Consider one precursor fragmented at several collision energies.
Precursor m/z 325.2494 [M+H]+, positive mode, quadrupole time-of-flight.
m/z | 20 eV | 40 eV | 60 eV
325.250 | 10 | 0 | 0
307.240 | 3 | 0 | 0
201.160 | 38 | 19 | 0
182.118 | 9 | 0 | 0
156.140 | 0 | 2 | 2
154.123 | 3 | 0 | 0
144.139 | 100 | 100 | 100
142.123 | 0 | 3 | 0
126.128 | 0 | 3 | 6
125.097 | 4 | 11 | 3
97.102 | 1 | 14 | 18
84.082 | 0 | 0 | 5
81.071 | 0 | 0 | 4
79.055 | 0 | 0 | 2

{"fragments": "201.160 C10H21N2O2+, 144.139 C8H18NO+, 125.097 C8H13O+, 97.102 C7H13+", "formula": "C18H32N2O3", "smiles": "O=C(CC1CCCCC1)NCC(=O)N1CCC(CCCO)CC1"}
